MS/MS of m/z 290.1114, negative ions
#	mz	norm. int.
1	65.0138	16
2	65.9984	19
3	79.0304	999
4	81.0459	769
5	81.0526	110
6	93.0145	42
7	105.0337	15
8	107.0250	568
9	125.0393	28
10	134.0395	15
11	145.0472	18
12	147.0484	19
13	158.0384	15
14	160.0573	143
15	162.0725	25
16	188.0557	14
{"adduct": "[M-H]-", "neutral_mass": "291.1183", "candidate_formulas": "C15H15F2N3O (+1.2 ppm), C10H13N9O2 (-1.9 ppm), C10H15F6N3 (+5.7 ppm), C9H20ClF2N3O3 (+8.8 ppm); 24 CHNOPSFCl formulas within 10 ppm", "formula": "C15H15F2N3O", "smiles": "c1cn[nH]c1CC(=O)NCC1(c2ccc(F)cc2F)CC1", "instrument": "Bruker timsTOF Pro 2", "collision_energy": "60 eV", "ccs": "162.2"}
